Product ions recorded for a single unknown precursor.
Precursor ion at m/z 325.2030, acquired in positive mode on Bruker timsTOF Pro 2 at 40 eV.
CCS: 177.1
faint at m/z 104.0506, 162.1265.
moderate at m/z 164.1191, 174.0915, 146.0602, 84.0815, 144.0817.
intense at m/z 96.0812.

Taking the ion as [M+H]+, the neutral mass is 325.2030 - 1.0073 = 324.1957 Da.
Elemental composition C19H24N4O (+2.2 ppm, RDBE 10), picked from 24 formulas within 10 ppm.
Diagnostic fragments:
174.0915 C11H12NO+, loss of C8H13N3
164.1191 C9H14N3+, loss of C10H11NO
146.0602 C9H8NO+, loss of C10H17N3
144.0817 C10H10N+, loss of C9H15N3O
104.0506 C7H6N+, loss of C12H19N3O
96.0812 C6H10N+, loss of C13H15N3O
84.0815 C5H10N+, loss of C14H15N3O
The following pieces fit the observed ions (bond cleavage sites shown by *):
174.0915 *CCC(=O)N1CCc2ccccc21
164.1191 *CN1CCCC1Cn1cccn1
146.0602 *C(=O)N1CCc2ccccc21
Structure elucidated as c1ccc2c(c1)N(C(=O)CCN1CCCC1Cn1cccn1)CC2; its formula is C19H24N4O.
